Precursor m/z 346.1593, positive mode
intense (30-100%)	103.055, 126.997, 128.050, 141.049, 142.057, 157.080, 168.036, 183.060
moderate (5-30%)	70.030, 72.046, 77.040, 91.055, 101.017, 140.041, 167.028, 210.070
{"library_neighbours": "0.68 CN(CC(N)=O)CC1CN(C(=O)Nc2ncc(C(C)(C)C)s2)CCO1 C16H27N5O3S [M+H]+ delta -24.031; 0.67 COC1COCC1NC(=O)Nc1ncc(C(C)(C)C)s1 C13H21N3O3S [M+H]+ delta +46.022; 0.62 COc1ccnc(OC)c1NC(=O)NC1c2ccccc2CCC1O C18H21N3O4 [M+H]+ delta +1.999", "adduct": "[M+H]+", "formula": "C18H23N3O2S", "fragments": "183.060 C8H11N2OS+; 168.036 C7H8N2OS+; 142.057 C6H10N2S+; 128.050 C9H6N+; 126.997 C4H3N2OS+", "smiles": "CC(C)(C)c1cnc(NC(=O)N2CCOCC2c2ccccc2)s1", "name": "N-(5-tert-butyl-1,3-thiazol-2-yl)-3-phenylmorpholine-4-carboxamide", "instrument": "Bruker timsTOF Pro 2", "collision_energy": "60 eV", "ccs": "182.7"}
